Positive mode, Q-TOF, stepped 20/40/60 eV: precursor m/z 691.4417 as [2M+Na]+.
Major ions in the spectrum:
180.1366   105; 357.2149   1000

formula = C19H30N2O3
fragments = 357.2149 C19H30N2NaO3+, 180.1366 C9H19NNaO+
smiles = COc1ccccc1CCNC(=O)N(C)CC1(O)CCCCCC1
